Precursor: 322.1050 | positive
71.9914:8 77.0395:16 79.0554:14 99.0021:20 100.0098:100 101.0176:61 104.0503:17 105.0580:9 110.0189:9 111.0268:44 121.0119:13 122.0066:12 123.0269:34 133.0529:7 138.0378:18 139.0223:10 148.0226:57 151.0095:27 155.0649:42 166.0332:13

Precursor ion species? [M+H]+. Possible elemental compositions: C15H19N3OS2 (+2.4 ppm), C11H20Cl2F3N3 (-2.8 ppm), C13H21FNO3PS (+4.2 ppm), C12H15N7O2S (-9.6 ppm); 63 CHNOPSFCl formulas within 10 ppm. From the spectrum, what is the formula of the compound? C15H19N3OS2. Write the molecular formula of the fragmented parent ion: C15H20N3OS2+. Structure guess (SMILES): CC(C)C(Sc1ncc[nH]1)C(=O)N1CCc2sccc2C1. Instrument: Bruker timsTOF Pro 2. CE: 60 eV. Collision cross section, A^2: 174.9.
